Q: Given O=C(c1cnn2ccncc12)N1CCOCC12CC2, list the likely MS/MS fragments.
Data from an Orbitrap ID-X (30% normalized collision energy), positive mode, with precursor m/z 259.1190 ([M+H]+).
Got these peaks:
peak 259.1190 I=41; peak 216.0766 I=6; peak 188.0816 I=7; peak 174.0660 I=8; peak 170.0711 I=6; peak 162.0659 I=5; peak 148.0501 I=38; peak 146.0345 I=42; peak 140.0703 I=36; peak 120.0552 I=8; peak 112.0753 I=21; peak 98.0596 I=100; peak 84.0440 I=5; peak 72.0440 I=9; peak 70.0648 I=11; peak 55.0176 I=5
